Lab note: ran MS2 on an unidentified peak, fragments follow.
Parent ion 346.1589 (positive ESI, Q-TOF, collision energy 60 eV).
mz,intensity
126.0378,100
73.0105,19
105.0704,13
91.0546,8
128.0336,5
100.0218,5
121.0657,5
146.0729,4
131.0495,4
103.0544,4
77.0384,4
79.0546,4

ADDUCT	[M+H]+
FORMULA	C18H23N3O2S
SMILES	COc1ccccc1C1(CNC(=O)NC(C)c2nc(C)cs2)CC1
